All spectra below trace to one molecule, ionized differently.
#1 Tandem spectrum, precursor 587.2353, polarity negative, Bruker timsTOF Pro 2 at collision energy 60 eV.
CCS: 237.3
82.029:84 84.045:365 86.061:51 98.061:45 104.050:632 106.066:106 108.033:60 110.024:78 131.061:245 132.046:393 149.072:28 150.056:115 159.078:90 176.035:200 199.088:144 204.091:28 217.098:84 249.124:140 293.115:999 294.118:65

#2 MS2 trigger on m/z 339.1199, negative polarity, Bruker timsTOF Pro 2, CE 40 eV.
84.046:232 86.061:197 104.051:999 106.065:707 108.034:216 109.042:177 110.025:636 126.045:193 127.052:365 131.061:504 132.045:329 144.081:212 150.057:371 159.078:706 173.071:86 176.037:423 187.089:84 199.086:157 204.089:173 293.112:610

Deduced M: 294.1213 from 587.2353 as [2M-H]-; 294.1217 from 339.1199 as [M+HCOO]-.
{"formula": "C14H18N2O5", "fragments": "from the [2M-H]- precursor, 293.115 C14H17N2O5-; 132.046 C8H6NO-; 131.061 C8H7N2-; 104.050 C7H6N-; 84.045 C4H6NO-", "smiles": "COC1COCC1NC(=O)NCc1cccc(C(=O)O)c1"}
